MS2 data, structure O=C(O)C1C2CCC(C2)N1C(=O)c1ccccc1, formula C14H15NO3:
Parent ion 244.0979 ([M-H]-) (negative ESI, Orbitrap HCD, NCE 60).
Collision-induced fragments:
strong (>30%): 52.0188
medium (5-30%): 41.9981 44.0137 119.0497 157.0525
weak (<5%): 170.0599 198.0921
